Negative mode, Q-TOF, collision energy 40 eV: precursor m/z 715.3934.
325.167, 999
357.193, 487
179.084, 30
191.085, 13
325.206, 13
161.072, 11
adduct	[2M-H]-
formula	C19H26N4O3
rdbe	9
smiles	COC1CC(c2nc(C)c(C)[nH]2)N(C(=O)c2cc(O)nc(C(C)C)c2)C1
